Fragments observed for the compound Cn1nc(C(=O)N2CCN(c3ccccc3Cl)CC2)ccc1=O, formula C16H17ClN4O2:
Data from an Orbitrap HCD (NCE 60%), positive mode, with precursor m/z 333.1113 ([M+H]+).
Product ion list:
206.092	0.18 C10H12N3O2+
155.045	1.00
154.041	0.15 C8H9ClN+
137.034	0.57 C6H5N2O2+
109.039	0.22 C5H5N2O+
109.028	0.28
95.012	0.35
53.038	0.27 C4H5+
